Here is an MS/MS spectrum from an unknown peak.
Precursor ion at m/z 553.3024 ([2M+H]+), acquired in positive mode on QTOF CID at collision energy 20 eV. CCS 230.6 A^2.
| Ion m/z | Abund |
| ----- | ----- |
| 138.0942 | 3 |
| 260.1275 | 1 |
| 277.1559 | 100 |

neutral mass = 276.1474
precursor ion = C30H41N4O6+
fragments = 277.1559 C15H21N2O3+
formula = C15H20N2O3
rdbe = 7
groups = amide; lactam; phenol; benzene ring
smiles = Cc1c(NC(=O)C2CCCCC(=O)N2)ccc(C)c1O
